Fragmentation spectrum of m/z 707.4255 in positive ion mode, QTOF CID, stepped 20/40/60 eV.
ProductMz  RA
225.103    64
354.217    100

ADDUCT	[2M+H]+
FORMULA	C21H27N3O2
FRAGMENTS	354.217 C21H28N3O2+; 225.103 C14H13N2O+
SMILES	COC1CCN(C(=O)NC(C)c2ccc(-c3ccncc3)cc2)C(C)C1
